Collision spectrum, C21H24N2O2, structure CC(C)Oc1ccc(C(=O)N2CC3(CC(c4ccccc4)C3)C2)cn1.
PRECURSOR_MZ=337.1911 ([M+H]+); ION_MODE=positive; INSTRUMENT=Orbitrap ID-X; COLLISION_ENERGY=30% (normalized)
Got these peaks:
minor (up to 5%): 191.0815 [C10H11N2O2+] / 174.1278 [C12H16N+] / 164.0709 [C9H10NO2+] / 151.0502 [C7H7N2O2+] / 91.0541 [C7H7+] | moderate (5 to 30%): 337.1912 [C21H25N2O2+] / 157.1012 [C12H13+] / 129.0698 [C10H9+] / 122.0236 [C6H4NO2+] | major (over 30%): 295.1445 [C18H19N2O2+]
